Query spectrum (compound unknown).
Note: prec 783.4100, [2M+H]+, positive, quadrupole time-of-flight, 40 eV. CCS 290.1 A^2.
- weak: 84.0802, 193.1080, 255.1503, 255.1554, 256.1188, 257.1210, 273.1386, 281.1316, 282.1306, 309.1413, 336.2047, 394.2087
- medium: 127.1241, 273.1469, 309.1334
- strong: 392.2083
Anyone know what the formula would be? C22H25N5O2. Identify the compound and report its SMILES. O(Cc1ccccc1)c1ccc(NC(=O)c2nnn(C3CCNCC3)c2C)cc1.
